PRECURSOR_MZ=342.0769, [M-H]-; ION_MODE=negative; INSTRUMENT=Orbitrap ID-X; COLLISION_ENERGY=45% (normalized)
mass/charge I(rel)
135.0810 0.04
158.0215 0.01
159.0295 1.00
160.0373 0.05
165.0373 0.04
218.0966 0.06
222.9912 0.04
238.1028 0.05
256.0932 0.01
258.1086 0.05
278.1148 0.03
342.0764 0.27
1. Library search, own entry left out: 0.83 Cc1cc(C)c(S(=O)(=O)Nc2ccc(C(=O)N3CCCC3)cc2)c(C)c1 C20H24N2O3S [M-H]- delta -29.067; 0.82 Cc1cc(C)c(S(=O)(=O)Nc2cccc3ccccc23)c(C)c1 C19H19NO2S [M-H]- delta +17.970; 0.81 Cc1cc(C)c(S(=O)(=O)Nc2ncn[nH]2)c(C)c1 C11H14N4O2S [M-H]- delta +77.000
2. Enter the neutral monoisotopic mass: 343.0854
3. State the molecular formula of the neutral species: C16H16F3NO2S
4. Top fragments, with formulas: 165.0373 C9H9OS-, 160.0373 C7H5F3N-
5. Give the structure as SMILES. Cc1cc(C)c(S(=O)(=O)Nc2cccc(C(F)(F)F)c2)c(C)c1
6. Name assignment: m-3M3FBS
